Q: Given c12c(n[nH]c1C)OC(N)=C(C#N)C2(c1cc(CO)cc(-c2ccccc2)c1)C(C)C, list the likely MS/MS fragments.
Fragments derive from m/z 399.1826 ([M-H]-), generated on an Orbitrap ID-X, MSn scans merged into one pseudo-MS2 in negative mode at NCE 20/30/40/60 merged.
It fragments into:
399.1810	999
356.1261	143
355.1184	569
329.1155	39
328.1078	48
312.1130	223
298.0973	76
295.1104	41
284.0945	25
271.0867	71
65.0142	148
41.9983	40
